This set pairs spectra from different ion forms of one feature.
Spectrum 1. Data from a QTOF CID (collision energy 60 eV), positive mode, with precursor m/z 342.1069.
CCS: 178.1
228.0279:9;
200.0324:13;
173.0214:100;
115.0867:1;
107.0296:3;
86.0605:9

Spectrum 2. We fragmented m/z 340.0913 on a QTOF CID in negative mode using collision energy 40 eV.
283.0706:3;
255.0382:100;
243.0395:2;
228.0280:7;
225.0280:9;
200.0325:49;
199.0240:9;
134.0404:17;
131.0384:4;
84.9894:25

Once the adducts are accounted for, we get 341.0996 from 342.1069 as [M+H]+; 341.0986 from 340.0913 as [M-H]-.
- Which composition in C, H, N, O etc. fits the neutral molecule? C15H14F3N3O3
- Fragment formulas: from the [M-H]- precursor, 255.0382 C11H6F3N2O2-; 228.0280 C10H5F3NO2-; 225.0280 C10H4F3N2O-; 200.0325 C9H5F3NO-; 84.9894 CF3O-
- Name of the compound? N-methyl-1-[6-(trifluoromethoxy)-1H-indole-2-carbonyl]azetidine-3-carboxamide
- Candidate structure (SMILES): CNC(=O)C1CN(C(=O)c2cc3ccc(OC(F)(F)F)cc3[nH]2)C1
